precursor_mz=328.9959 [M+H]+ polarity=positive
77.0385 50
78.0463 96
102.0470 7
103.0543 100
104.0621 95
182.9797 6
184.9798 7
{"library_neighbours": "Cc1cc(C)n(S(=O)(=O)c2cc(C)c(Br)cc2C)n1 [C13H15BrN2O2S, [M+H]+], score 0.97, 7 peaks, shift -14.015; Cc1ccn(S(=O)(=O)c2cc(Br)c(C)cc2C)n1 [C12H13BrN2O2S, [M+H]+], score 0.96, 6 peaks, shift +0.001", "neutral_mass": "327.9881", "formula": "C12H13BrN2O2S", "precursor_ion": "C12H14BrN2O2S+", "fragments": "182.9797 C8H8Br+, 104.0621 C8H8+, 103.0543 C8H7+, 102.0470 C8H6+, 77.0385 C6H5+", "rdbe": "7", "name": "1-(4-bromo-2,5-dimethylbenzenesulfonyl)-3-methyl-1H-pyrazole", "smiles": "Cc1ccn(S(=O)(=O)c2cc(C)c(Br)cc2C)n1", "instrument": "Bruker timsTOF Pro 2", "collision_energy": "60 eV", "ccs": "161.9"}
